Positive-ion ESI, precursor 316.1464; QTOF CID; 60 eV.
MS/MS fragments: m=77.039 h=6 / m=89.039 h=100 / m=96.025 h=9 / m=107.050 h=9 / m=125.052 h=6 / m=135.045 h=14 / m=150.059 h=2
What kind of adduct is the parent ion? [M+H]+
Candidate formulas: C11H26ClN3O3S (+2.5 ppm), C17H18FN3O2 (+2.6 ppm), C15H23FNO3P (-2.6 ppm), C13H24ClF2NO3 (-6.8 ppm), C12H21N5O3S (+8.3 ppm); 35 CHNOPSFCl formulas within 10 ppm
Write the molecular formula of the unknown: C17H18FN3O2
Major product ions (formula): 135.045 C8H7O2+; 125.052 C6H6FN2+; 96.025 C5H3FN+
Elucidated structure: O=C(NC1CCN(c2ncccc2F)C1)c1cccc(CO)c1
